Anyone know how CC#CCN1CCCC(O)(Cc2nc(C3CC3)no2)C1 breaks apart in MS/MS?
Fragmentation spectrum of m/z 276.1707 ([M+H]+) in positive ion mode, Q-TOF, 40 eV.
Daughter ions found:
BIG PEAKS [>30%] | 148.1127
MID-SIZE PEAKS [5-30%] | 96.0819 98.0611 134.0971 152.1079 163.1237
SMALL PEAKS [<5%] | 79.0558 82.0667 91.0556 94.0663 111.0927 112.0765 118.0664 120.0820 122.0614 122.0974 131.0736 133.0892 146.0972 174.0925
